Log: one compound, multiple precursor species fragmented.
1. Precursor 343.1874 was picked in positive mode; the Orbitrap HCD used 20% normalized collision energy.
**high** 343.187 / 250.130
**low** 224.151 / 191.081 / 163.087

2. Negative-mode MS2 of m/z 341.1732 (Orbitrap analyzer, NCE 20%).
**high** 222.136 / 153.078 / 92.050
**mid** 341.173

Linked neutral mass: 342.1801 from 343.1874 as [M+H]+, 342.1805 from 341.1732 as [M-H]-
FORMULA	C17H22N6O2
FRAGMENTS	from the [M-H]- precursor, 222.136 C10H16N5O-; 92.050 C6H6N-
SMILES	CN(C)c1nc(N2CCOCC2)ncc1NC(=O)Nc1ccccc1
